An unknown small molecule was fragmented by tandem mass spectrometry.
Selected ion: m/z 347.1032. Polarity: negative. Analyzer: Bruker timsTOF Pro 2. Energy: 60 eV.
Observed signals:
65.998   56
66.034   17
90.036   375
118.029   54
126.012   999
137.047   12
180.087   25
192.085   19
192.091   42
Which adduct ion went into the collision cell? [M-H]-
Precursor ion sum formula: C15H16ClN6O2-
Neutral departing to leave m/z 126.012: C9H11N5O2
What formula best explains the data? C15H17ClN6O2
Which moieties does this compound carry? amide, tertiary amine, benzene ring, piperazine, aryl chloride
Canonical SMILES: O=C(CN1CCN(C(=O)c2c[nH]nn2)CC1)Nc1ccccc1Cl
Common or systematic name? N-(2-chlorophenyl)-2-[4-(1H-1,2,3-triazole-4-carbonyl)piperazin-1-yl]acetamide
